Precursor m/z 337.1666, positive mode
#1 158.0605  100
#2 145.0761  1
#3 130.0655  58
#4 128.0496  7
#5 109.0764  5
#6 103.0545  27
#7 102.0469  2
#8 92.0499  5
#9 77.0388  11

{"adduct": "[M+H]+", "candidate_formulas": "C19H20N4O2 (+2.1 ppm), C11H21F5N4O2 (+2.5 ppm), C15H28O6S (-4.0 ppm), C16H24N4O2S (-8.0 ppm), C14H18F2N8 (-8.7 ppm); 44 CHNOPSFCl formulas within 10 ppm", "formula": "C19H20N4O2", "diagnostic_ions": "130.0655 = indolylmethyl (quinolinium); 77.0388 = phenyl", "groups": "amide; benzene ring; pyridine; indole", "smiles": "Cc1ccc(NC(=O)CCNC(=O)c2cn(C)c3ccccc23)nc1", "name": "3-[(1-methyl-1H-indol-3-yl)formamido]-N-(5-methylpyridin-2-yl)propanamide", "instrument": "Bruker timsTOF Pro 2", "collision_energy": "60 eV", "ccs": "185.3"}
